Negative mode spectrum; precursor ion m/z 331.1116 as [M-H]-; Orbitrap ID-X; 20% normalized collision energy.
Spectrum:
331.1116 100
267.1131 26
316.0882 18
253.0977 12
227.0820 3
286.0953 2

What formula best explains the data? C17H20N2O3S. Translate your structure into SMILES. Cc1[nH]c(=O)c(C(=O)NC(C)C[S+](C)[O-])cc1-c1ccccc1.
